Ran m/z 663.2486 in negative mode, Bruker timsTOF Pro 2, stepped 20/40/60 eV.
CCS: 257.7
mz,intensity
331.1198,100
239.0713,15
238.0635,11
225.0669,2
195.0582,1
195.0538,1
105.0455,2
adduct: [2M-H]-
neutral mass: 332.1273
formula: C19H16N4O2
rdbe: 14
groups: amide, nitrile, benzene ring, pyridine
smiles: Cn1cc(C#N)cc1C(=O)Nc1cccc(OCc2ccncc2)c1
